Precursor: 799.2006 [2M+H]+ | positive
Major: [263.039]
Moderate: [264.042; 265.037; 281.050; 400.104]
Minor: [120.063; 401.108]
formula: C18H17ClF3N3O2
groups: amide, alcohol, benzene ring, piperidine, pyrazole, aryl fluoride, aryl chloride
smiles: O=C(c1nn(-c2cc(Cl)ccc2F)c2c1CCC2)N1CC(O)CC(F)(F)C1
instrument: Bruker timsTOF Pro 2
collision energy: 60 eV
ccs: 249.1
